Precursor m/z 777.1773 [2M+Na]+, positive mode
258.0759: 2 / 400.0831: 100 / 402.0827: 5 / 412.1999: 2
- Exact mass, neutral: 377.0933
- What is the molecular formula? C18H19NO6S
- Elemental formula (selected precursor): C36H38N2NaO12S2+
- Interpreted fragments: 400.0831 C18H19NNaO6S+
- Give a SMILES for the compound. O=C(O)C1CCCN(C(=O)c2occc2CS(=O)(=O)c2ccccc2)C1
- Instrument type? Bruker timsTOF Pro 2
- CE: 60 eV
- CCS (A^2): 255.8
